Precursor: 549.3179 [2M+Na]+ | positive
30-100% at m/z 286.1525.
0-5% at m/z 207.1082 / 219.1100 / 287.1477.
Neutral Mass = 263.1634
Formula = C14H21N3O2
Groups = amide, lactam
Smiles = CC(CC(=O)NCc1ccc[nH]1)N1CCCCC1=O
Instrument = Bruker timsTOF Pro 2
Collision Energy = 40 eV
Ccs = 223.9
